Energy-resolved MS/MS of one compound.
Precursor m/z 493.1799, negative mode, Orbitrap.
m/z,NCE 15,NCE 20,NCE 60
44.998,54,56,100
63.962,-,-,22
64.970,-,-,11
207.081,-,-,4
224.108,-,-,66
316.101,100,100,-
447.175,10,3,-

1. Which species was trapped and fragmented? [M+HCOO]-
2. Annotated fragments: 316.101 C17H18NO3S-, 224.108 C15H14NO-, 64.970 HO2S-, 63.962 O2S-
3. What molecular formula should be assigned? C26H28N2O3S
4. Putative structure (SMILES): O=C(CC(c1ccccc1)c1ccccc1)NCCS(=O)(=O)N1CCc2ccccc2C1
